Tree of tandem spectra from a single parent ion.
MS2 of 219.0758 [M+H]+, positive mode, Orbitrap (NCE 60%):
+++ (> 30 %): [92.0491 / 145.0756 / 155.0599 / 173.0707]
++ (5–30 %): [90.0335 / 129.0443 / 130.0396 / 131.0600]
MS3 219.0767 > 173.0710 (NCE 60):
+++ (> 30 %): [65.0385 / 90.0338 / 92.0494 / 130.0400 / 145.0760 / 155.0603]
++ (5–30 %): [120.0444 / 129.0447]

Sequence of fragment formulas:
C11H11N2O3+ -(CH2O2)-> C10H9N2O+
Formula: C11H10N2O3
Smiles: O=C(O)CCc1nc2ccccc2[nH]c1=O
